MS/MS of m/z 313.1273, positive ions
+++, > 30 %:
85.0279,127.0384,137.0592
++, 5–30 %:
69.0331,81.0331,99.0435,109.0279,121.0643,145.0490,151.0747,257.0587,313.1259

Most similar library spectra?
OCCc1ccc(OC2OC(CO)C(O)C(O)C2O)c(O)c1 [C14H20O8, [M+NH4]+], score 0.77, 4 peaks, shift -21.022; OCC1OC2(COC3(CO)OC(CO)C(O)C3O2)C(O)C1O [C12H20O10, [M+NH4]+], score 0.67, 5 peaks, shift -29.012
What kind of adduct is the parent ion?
[M+H]+
Suggest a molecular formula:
C15H20O7
What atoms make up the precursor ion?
C15H21O7+
What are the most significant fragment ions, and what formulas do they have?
145.0490 C6H9O4+; 137.0592 C8H9O2+; 127.0384 C6H7O3+; 121.0643 C8H9O+; 85.0279 C4H5O2+
Structure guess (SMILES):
COC1OC2COC(c3ccc(OC)cc3)OC2C(O)C1O
Which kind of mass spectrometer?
Orbitrap ID-X
Which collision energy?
NCE 15%
